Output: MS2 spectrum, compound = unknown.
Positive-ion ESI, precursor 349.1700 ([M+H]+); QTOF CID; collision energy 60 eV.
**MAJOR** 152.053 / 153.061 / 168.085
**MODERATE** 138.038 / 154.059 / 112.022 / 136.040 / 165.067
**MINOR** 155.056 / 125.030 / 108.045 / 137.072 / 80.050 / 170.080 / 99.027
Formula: C17H24N4O2S
Rdbe: 8
Smiles: Cc1nn(C)c(=O)c(C(=O)NC(C)c2nc(C(C)(C)C)cs2)c1C
